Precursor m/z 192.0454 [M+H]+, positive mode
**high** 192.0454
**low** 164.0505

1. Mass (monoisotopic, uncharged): 191.0383
2. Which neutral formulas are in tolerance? C10H6FNO2 (-0.7 ppm), C5H7ClFN5 (+3.8 ppm)
3. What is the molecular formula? C10H6FNO2
4. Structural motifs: carboxylic acid; benzene ring; pyridine; aryl fluoride
5. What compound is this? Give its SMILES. O=C(O)c1cnc2c(F)cccc2c1
6. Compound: 8-Fluoroquinoline-3-carboxylic acid
7. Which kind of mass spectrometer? Orbitrap ID-X
8. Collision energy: NCE 20
